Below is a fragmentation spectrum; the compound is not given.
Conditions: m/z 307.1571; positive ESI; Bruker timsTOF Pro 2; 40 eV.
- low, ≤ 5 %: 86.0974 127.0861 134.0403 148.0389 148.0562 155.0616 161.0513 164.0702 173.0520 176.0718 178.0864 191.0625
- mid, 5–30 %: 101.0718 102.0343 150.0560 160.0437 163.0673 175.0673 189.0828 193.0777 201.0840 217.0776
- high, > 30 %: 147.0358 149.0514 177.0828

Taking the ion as [M+H]+, the neutral mass is 307.1571 - 1.0073 = 306.1498 Da.
Accurate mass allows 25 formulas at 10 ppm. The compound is C15H19FN4O2 (+2.0 ppm, 8 rings plus double bonds).
Can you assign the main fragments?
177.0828 C10H10FN2+, loss of C5H10N2O2
175.0673 C10H8FN2+, loss of C5H12N2O2
163.0673 C9H8FN2+, loss of C6H12N2O2
149.0514 C8H6FN2+, loss of C7H14N2O2
147.0358 C8H4FN2+, loss of C7H16N2O2
Product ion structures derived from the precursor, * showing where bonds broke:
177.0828 *CCN(C*)c1ccc(C#N)cc1F
175.0673 *CCN(C*)c1ccc(C#N)cc1F
The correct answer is 2-({[4-(4-cyano-2-fluorophenyl)morpholin-2-yl]methyl}(methyl)amino)acetamide, C15H19FN4O2, SMILES CN(CC(N)=O)CC1CN(c2ccc(C#N)cc2F)CCO1.
